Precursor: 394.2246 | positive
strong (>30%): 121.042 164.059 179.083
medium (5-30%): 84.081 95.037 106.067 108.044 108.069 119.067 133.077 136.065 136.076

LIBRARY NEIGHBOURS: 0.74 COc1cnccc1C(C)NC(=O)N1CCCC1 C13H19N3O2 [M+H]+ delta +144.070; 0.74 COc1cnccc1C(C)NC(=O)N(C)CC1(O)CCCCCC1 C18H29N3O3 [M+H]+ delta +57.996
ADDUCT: [M+H]+
CANDIDATE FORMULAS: C20H32N3O3P (-2.0 ppm), C22H27N5O2 (+2.2 ppm), C14H28F5N5O2 (+2.6 ppm); 45 CHNOPSFCl formulas within 10 ppm
FORMULA: C22H27N5O2
DIAGNOSTIC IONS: 84.081 = tetrahydropyridinium (piperidine type)
SMILES: COc1cnccc1C(C)NC(=O)N1CCC(n2c(C)nc3ccccc32)CC1
INSTRUMENT: Bruker timsTOF Pro 2
COLLISION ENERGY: 60 eV
CCS: 273.2
